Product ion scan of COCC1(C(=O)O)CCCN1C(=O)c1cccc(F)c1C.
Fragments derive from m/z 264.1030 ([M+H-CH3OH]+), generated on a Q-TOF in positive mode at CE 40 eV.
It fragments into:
big peaks (>30%) at m/z 109.0452 [C7H6F+]; 137.0402 [C8H6FO+].
mid-size peaks (5-30%) at m/z 178.0668 [C10H9FNO+]; 264.1053 [C14H15FNO3+].
small peaks (<5%) at m/z 83.0290.
CCS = 152.4
